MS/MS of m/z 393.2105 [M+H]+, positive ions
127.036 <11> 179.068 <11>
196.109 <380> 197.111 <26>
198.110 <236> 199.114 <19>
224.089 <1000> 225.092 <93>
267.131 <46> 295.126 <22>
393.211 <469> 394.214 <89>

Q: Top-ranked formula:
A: C20H26F2N4O2
Q: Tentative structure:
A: CC(NC(=O)N1CCCC(c2ccc(F)c(F)c2)C1)c1nc(C(C)(C)C)no1
Q: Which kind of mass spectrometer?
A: Bruker timsTOF Pro 2
Q: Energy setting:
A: 20 eV
Q: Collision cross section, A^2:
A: 194.8
